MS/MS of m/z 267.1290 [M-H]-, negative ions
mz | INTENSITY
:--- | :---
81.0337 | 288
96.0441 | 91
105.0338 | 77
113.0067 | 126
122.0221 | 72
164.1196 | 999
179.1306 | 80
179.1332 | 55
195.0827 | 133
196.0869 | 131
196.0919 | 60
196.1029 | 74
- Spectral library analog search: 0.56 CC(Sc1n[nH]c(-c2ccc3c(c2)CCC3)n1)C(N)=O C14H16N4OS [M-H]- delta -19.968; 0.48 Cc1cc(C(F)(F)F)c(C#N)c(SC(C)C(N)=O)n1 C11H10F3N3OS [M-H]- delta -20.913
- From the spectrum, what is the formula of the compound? C12H20N4OS
- Can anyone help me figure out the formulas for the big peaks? 196.1029 C10H16N2S-; 196.0919 C9H14N3S-; 164.1196 C9H14N3-
- Proposed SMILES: CC(Sc1nc(CCC2CCCC2)n[nH]1)C(N)=O
- Which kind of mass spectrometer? Bruker timsTOF Pro 2
- Which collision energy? 60 eV
- Collision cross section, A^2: 168.4
